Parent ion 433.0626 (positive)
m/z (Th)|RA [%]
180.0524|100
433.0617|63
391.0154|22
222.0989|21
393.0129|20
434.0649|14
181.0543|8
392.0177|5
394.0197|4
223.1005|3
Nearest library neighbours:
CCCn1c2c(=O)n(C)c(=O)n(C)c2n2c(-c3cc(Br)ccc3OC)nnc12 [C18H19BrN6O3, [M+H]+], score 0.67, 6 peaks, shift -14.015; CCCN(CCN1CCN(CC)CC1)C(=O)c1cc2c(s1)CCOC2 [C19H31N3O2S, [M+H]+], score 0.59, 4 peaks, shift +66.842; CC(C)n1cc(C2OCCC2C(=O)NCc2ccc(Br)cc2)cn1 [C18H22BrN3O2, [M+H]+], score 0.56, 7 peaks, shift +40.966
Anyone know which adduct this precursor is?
[M+H]+
Q: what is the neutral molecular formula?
C17H17BrN6O3
Major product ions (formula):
391.0154 C14H12BrN6O3+
Identify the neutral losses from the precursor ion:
C3H6 (propene) to 391.0154
Which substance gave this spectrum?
3-(5-bromo-2-methoxyphenyl)-5-methyl-9-(propan-2-yl)-5H,6H,7H,8H,9H-[1,2,4]triazolo[3,4-h]purine-6,8-dione
Translate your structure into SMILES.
COc1ccc(Br)cc1-c1nnc2n(C(C)C)c3c(=O)[nH]c(=O)n(C)c3n12
Instrument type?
Bruker timsTOF Pro 2
Collision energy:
20 eV
Collision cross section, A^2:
190.1
